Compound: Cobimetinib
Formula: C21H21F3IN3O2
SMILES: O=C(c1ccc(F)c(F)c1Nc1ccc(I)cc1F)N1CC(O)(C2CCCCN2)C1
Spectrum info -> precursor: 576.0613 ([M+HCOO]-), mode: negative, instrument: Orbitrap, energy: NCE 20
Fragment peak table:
530.0539 100 C21H20F3IN3O2-
235.9367 45 C6H4FIN-
293.1097 28
404.9711 20
